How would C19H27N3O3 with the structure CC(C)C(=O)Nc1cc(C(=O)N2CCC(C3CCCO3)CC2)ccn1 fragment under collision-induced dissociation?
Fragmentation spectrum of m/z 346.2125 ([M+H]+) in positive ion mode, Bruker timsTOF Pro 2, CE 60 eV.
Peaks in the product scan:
66.0340 19 C4H4N+
78.0339 31 C5H4N+
93.0448 47 C5H5N2+
94.0525 30 C5H6N2+
95.0604 97 C5H7N2+
106.0286 17 C6H4NO+
121.0398 100 C6H5N2O+
123.0553 40 C6H7N2O+
138.1279 16 C9H16N+
150.0662 25 C7H8N3O+
154.1224 16 C9H16NO+
276.1708 23 C15H22N3O2+
Collision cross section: 196.2
